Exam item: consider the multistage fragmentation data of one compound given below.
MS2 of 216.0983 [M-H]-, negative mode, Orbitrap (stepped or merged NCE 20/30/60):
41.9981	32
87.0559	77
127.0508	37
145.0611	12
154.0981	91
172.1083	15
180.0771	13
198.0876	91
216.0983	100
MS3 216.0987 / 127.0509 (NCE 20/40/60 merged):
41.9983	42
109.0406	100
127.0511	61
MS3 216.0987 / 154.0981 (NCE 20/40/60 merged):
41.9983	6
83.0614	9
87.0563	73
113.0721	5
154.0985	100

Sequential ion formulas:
C8H14N3O4-, minus C3H7NO2 gives C5H7N2O2-
C8H14N3O4-, minus CH2O3 gives C7H12N3O-
Formula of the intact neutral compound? C8H15N3O4. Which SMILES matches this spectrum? CC(N)C(=O)NC(CCC(N)=O)C(=O)O. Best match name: l-Alanyl-l-glutamine.
